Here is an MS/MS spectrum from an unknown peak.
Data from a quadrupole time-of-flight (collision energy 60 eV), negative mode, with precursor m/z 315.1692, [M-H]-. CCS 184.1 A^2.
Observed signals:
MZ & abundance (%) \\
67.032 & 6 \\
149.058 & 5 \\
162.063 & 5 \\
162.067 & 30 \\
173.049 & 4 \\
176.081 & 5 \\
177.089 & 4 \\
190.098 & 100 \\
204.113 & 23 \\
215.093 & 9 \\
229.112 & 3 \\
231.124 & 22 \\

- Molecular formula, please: C14H20N8O
- Annotation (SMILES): Cn1nnnc1N1CCC(c2cc(O)nc(N3CCCC3)n2)C1
